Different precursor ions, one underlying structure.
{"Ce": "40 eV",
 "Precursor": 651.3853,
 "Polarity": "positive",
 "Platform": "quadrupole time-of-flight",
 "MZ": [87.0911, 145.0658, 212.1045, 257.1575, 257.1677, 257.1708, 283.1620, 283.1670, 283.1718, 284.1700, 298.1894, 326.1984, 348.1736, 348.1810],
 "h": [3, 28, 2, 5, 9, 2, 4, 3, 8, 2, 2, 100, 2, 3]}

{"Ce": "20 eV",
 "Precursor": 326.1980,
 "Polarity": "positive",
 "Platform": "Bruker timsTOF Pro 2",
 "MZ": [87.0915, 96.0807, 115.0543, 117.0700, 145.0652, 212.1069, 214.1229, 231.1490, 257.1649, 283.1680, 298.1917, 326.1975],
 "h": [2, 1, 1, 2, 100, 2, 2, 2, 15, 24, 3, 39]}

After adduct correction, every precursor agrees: 325.1890 from 651.3853 as [2M+H]+, 325.1907 from 326.1980 as [M+H]+.
From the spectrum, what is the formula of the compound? C18H23N5O
Q: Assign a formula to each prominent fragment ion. from the [M+H]+ precursor, 257.1649 C16H21N2O+, 145.0652 C10H9O+
Translate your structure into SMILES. CN(C)C1CN(C(=O)c2cccc(C3CC3)c2)CC1n1ccnn1
